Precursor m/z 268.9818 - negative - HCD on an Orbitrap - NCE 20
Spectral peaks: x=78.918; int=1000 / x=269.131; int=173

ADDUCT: [M-H]-
FORMULA: C11H11BrO3
GROUPS: carboxylic acid; benzene ring; aryl bromide
SMILES: O=C(O)CC1(c2cccc(Br)c2)COC1
